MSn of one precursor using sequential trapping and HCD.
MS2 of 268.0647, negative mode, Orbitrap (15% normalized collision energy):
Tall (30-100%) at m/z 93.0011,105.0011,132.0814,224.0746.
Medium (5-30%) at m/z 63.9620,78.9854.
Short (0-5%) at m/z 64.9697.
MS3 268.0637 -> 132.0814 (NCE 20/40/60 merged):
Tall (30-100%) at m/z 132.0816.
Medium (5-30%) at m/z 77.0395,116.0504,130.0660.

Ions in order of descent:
C12H14NO4S- -(C3H4O4S)-> C9H10N-
adduct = [M-H]-
formula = C12H15NO4S
smiles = O=C(O)C(c1ccccc1)N1CCS(=O)(=O)CC1
